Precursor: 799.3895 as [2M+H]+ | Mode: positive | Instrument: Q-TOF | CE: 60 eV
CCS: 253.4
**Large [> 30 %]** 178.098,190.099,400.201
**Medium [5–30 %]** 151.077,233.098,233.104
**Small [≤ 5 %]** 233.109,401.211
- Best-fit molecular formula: C20H25N5O4
- Annotate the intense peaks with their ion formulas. 233.104 C11H13N4O2+; 190.099 C10H12N3O+; 178.098 C9H12N3O+
- Functional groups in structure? methoxy, urea, benzene ring, pyridine, pyrazole
- What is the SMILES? COc1ccc(CNC(=O)NCc2c(C)nc3c(c2C)c(=O)[nH]n3C)cc1OC
